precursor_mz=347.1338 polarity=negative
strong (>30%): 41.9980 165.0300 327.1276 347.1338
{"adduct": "[M-H]-", "formula": "C14H19F3N4O3", "neutral_losses": "FH (hydrogen fluoride) to 327.1276", "diagnostic_ions": "41.9980 = cyanate", "name": "N-[(5-carbamoylfuran-2-yl)methyl]-3-methyl-4-(2,2,2-trifluoroethyl)piperazine-1-carboxamide", "smiles": "CC1CN(C(=O)NCc2ccc(C(N)=O)o2)CCN1CC(F)(F)F", "instrument": "Orbitrap ID-X", "collision_energy": "NCE 20"}
